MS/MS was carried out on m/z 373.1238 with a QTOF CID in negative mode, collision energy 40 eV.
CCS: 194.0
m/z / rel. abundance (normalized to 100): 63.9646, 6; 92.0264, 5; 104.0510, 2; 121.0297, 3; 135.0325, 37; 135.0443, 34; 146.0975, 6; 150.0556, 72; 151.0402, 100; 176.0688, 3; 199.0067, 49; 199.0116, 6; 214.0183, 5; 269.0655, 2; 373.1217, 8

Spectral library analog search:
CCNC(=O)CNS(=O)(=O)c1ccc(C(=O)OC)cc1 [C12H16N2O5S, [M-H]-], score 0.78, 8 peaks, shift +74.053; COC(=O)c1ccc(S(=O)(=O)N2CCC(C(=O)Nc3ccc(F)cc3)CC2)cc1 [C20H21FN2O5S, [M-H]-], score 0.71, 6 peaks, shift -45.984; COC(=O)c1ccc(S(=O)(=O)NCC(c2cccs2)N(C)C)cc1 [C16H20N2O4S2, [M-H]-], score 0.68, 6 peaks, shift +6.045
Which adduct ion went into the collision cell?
[M-H]-
Identify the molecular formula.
C19H22N2O4S
Precursor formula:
C19H21N2O4S-
Annotated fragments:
214.0183 C8H8NO4S-; 199.0067 C8H7O4S-; 146.0975 C10H12N-; 135.0443 C8H7O2-; 92.0264 C6H4O-
Groups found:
ester; methoxy; tertiary amine; sulfonamide; benzene ring
Assigned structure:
COC(=O)c1ccc(S(=O)(=O)NCCN2CCc3ccccc3C2)cc1
